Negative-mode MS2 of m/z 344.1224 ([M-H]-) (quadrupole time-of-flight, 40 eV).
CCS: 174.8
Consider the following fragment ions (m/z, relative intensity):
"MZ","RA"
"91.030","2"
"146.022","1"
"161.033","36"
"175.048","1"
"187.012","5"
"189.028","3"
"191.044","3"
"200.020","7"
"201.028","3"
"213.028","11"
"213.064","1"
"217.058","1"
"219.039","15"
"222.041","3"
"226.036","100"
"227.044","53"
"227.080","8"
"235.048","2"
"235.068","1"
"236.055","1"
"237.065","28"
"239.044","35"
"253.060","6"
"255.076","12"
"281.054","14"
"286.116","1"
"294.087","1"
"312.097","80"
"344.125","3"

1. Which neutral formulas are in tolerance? C13H20F5N3S (-0.4 ppm), C15H18F3N3O3 (-1.0 ppm), C10H22ClF2N7S (-5.0 ppm), C10H25Cl2N7S (+8.0 ppm), C8H21ClFN9OS (+10.0 ppm); 66 CHNOPSFCl formulas within 10 ppm
2. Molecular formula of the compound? C15H18F3N3O3
3. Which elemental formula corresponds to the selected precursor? C15H17F3N3O3-
4. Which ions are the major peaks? 312.097 C14H13F3N3O2-; 239.044 C11H6F3N2O-; 227.044 C10H6F3N2O-; 226.036 C10H5F3N2O-; 161.033 C6H4F3N2-
5. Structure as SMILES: C(=O)(OC)c1ccc(C(F)(F)F)nc1NC1CCCC1C(=O)NC
